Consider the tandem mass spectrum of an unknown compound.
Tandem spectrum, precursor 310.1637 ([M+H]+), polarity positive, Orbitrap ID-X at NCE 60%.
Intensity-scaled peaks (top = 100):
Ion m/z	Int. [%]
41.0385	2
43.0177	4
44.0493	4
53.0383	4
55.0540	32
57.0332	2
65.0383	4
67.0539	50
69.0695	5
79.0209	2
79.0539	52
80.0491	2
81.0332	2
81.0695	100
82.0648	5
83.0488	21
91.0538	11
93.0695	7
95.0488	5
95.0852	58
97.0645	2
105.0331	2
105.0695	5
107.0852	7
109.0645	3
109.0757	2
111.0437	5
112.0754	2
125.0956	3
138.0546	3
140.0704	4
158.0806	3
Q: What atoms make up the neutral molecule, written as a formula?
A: C16H23NO5
Q: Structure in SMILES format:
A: O=C(O)C12COCC1CN(C(=O)C1(C3CC3)CCOCC1)C2
Q: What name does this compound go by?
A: rac-(3aR,6aR)-5-(4-cyclopropyloxane-4-carbonyl)-hexahydro-1H-furo[3,4-c]pyrrole-3a-carboxylic acid
